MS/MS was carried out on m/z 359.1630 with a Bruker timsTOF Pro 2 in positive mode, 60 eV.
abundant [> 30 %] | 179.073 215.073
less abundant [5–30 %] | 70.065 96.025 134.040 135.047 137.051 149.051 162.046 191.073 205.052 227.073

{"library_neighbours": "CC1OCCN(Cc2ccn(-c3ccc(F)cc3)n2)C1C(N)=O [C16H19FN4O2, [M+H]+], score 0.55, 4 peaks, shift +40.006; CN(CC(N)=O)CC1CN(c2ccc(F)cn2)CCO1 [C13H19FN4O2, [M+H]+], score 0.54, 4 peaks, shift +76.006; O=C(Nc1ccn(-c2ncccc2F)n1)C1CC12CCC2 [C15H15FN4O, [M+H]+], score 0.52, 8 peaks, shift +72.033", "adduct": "[M+H]+", "formula": "C17H19FN6O2", "fragments": "215.073 C11H8FN4+; 191.073 C9H8FN4+; 179.073 C8H8FN4+", "smiles": "CN1CC(N2CC(C(=O)Nc3ccn(-c4ncccc4F)n3)CC2=O)C1"}
